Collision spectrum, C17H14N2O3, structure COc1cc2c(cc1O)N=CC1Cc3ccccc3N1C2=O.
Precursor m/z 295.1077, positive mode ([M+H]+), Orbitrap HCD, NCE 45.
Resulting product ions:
mz,intensity,formula
103.054,9,C8H7+
116.049,5,C8H6N+
118.065,14,C8H8N+
130.065,100,C9H8N+
132.044,12,C8H6NO+
148.039,5,C8H6NO2+
150.055,14,C8H8NO2+
151.050,4,
163.026,16,C8H5NO3+
163.063,8,C9H9NO2+
178.050,72,C9H8NO3+
295.108,7,C17H15N2O3+
